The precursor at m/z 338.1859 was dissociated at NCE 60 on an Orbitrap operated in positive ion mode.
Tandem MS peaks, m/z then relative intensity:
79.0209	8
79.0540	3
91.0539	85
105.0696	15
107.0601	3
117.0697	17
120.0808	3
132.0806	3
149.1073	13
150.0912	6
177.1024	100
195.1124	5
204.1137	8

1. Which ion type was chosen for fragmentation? [M+H-H2O]+
2. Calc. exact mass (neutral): 355.1896
3. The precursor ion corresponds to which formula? C20H24N3O2+
4. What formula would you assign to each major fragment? 204.1137 C11H14N3O+, 177.1024 C10H13N2O+, 150.0912 C9H12NO+, 149.1073 C9H13N2+, 117.0697 C9H9+, 105.0696 C8H9+, 91.0539 C7H7+
5. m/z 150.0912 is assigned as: C9H12NO+
6. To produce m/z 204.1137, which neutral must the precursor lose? C9H10O
7. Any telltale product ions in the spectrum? 91.0539 = benzyl/tropylium
8. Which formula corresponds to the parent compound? C20H25N3O3
9. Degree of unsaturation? 10
10. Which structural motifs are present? amide, alcohol, benzene ring
11. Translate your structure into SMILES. O=C(Cn1nc2c(cc1=O)CCCCC2)NC(CO)Cc1ccccc1
